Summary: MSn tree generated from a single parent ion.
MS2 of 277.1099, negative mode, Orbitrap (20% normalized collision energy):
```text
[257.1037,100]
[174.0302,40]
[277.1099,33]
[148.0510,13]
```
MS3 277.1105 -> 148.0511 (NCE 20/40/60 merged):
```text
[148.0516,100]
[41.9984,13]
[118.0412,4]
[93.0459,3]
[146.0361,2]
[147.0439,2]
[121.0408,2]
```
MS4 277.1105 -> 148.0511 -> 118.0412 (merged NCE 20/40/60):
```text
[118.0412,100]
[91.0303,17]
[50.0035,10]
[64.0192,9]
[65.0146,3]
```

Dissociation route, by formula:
C13H14FN4O2- -(C6H8FNO)-> C7H6N3O- -(CH2O)-> C6H4N3-
{"adduct": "[M-H]-", "formula": "C13H15FN4O2", "smiles": "O=C1NCc2cc(NC(=O)N3CCCC(F)C3)cnc21"}
